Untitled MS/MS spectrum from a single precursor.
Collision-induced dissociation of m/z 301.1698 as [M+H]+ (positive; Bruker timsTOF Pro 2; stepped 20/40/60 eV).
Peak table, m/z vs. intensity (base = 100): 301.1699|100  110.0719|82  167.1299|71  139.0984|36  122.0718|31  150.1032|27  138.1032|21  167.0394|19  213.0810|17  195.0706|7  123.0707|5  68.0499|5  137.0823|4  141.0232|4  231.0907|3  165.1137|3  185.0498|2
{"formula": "C13H24N4O2S", "smiles": "C(CC)(CC)S(=O)(=O)NCc1nnc(C2CCC2)n1C"}
